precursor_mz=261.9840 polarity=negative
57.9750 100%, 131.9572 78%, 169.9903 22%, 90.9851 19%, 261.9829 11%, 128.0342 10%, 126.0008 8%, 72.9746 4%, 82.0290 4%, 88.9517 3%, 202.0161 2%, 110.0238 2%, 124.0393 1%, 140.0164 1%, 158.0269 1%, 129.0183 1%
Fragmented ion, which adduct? [M-H]-. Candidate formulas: C8H9NO5S2 (-3.6 ppm), C12H7ClNO2P (+3.7 ppm), C6H3F2N5O3S (-4.5 ppm); 15 CHNOPSFCl formulas within 5 ppm. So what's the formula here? C8H9NO5S2. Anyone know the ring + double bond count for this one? 5. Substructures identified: carboxylic acid, lactam, thioether. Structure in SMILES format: O=C(O)CCC(C(=O)O)N1C(=O)CSC1=S. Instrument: Orbitrap ID-X. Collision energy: NCE 15/20/60 merged.
